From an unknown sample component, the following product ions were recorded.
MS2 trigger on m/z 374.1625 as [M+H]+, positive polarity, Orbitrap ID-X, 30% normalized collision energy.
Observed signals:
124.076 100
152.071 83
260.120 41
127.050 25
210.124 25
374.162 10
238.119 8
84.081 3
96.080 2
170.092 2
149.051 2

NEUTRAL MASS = 373.1550
FRAGMENTS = 260.120 C14H15FN3O+, 210.124 C10H16N3O2+, 152.071 C8H10NO2+, 127.050 C5H7N2O2+, 124.076 C7H10NO+
FORMULA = C18H20FN5O3
NAME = 1-(2-{3-[3-(4-fluorophenyl)-1,2,4-oxadiazol-5-yl]piperidin-1-yl}acetyl)imidazolidin-2-one
SMILES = c1cc(F)ccc1-c1noc(C2CCCN(CC(=O)N3CCNC3=O)C2)n1
